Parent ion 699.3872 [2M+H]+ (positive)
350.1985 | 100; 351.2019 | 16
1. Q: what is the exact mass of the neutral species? 349.1903
2. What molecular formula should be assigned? C20H23N5O
3. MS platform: Bruker timsTOF Pro 2
4. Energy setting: stepped 20/40/60 eV
5. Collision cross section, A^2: 262.0
